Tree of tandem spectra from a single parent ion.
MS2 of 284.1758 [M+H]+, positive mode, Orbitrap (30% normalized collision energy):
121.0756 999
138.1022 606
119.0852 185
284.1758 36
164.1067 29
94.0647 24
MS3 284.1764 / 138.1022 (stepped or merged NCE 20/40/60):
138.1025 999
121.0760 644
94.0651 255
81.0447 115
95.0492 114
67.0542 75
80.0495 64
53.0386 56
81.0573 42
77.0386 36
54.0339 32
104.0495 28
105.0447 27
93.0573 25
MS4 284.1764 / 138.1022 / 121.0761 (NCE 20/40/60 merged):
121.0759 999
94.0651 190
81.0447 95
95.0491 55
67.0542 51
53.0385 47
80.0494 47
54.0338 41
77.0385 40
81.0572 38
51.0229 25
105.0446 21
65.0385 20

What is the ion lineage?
C17H22N3O+, minus C10H10O gives C7H12N3+, minus H3N gives C7H9N2+
- Determine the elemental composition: C17H21N3O
- Enter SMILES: CCc1cccc(CC(=O)NC2CCc3[nH]ncc3C2)c1
